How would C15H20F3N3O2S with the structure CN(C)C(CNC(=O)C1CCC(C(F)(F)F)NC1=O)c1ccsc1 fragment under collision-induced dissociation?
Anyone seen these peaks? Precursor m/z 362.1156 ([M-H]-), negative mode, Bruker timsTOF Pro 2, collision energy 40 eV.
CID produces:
strong (>30%): 126.0356 129.0150 146.0419
medium (5-30%): 92.0319 124.0201 172.0224 192.0272 362.1160
weak (<5%): 70.9949 76.0199 106.0303 122.0255 144.0249 149.0216 152.0140 166.0463 342.1108
Collision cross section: 183.8
